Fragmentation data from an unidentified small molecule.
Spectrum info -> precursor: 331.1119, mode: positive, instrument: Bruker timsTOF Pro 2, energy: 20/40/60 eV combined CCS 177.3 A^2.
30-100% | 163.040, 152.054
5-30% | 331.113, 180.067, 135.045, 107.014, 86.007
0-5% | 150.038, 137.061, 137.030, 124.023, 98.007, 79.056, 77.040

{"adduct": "[M+H]+", "neutral_mass": "330.1038", "precursor_ion": "C17H19N2O3S+", "fragments": "163.040 C9H7O3+; 152.054 C8H10NS+; 135.045 C8H7O2+", "formula": "C17H18N2O3S", "rdbe": "10", "groups": "amide; benzene ring; thiazole", "smiles": "O=C(NC1(c2nccs2)CCCC1)c1ccc2c(c1)OCCO2"}
